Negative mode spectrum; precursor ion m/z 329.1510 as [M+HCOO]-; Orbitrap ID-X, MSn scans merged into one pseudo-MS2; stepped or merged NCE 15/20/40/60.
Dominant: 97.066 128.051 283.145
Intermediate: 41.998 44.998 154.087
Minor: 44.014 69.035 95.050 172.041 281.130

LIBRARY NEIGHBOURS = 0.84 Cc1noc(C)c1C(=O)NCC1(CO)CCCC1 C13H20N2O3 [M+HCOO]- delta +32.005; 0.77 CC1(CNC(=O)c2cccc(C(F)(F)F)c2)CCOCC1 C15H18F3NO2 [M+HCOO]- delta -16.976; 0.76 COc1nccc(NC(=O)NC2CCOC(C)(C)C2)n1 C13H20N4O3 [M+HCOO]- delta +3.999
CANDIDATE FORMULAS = C8H22FN6O2P (+0.7 ppm), C17H20N2O2 (+1.1 ppm), C14H24ClF3 (+3.3 ppm), C12H21ClN6 (+4.1 ppm); 12 CHNOPSFCl formulas within 5 ppm
FORMULA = C17H20N2O2
FRAGMENTS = 283.145 C17H19N2O2-; 154.087 C8H12NO2-; 128.051 C9H6N-; 97.066 C6H9O-; 41.998 CNO-
NEUTRAL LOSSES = CH2O2 (formic acid from the adduct) to 283.145
GROUPS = amide; alcohol; benzene ring; pyridine
SMILES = O=C(NCC1(CO)CCCC1)c1ccnc2ccccc12
